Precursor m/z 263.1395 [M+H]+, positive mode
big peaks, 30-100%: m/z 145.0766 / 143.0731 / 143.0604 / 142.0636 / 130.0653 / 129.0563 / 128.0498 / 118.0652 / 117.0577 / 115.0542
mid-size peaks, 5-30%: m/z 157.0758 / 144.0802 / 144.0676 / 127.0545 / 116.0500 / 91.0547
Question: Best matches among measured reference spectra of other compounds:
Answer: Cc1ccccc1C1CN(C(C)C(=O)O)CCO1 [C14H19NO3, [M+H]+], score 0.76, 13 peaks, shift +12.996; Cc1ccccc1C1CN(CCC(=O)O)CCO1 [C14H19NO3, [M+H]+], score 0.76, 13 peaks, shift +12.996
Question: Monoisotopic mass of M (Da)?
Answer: 262.1317
Question: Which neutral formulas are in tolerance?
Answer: C14H18N2O3 (+1.8 ppm), C12H20F2N2S (+2.7 ppm), C7H15FN8O2 (+7.7 ppm); 13 CHNOPSFCl formulas within 10 ppm
Question: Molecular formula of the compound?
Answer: C14H18N2O3
Question: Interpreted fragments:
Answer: 145.0766 C9H9N2+; 143.0731 C10H9N+; 143.0604 C9H7N2+; 130.0653 C9H8N+; 128.0498 C9H6N+; 118.0652 C8H8N+; 117.0577 C8H7N+; 115.0542 C9H7+
Question: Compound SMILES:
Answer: COCCn1ccc2cc(NC(=O)COC)ccc21
Question: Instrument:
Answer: Bruker timsTOF Pro 2
Question: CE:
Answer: 60 eV
Question: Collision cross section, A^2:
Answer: 163.4
